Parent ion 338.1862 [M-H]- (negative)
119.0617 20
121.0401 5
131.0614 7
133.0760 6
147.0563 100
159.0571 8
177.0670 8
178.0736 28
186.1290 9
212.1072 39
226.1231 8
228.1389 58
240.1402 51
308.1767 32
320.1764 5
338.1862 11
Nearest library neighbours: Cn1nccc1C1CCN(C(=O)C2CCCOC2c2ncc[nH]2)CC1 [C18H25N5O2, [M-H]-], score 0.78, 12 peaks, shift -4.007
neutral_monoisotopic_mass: 339.1947
Candidate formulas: C20H25N3O2 (-3.5 ppm), C12H27ClFN7O (-4.4 ppm), C10H26FN9OS (-8.9 ppm), C15H33NO3S2 (+9.7 ppm); 27 CHNOPSFCl formulas within 10 ppm
Q: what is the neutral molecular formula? C20H25N3O2
Major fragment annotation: 308.1767 C19H22N3O-, 240.1402 C16H18NO-, 228.1389 C15H18NO-, 212.1072 C14H14NO-, 147.0563 C8H7N2O-
Rings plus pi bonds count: 10
Compound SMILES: CC1(C)CN(C(=O)C2CCCOC2c2ncc[nH]2)Cc2ccccc21
Instrument: Bruker timsTOF Pro 2
Collision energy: 40 eV
CCS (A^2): 185.8
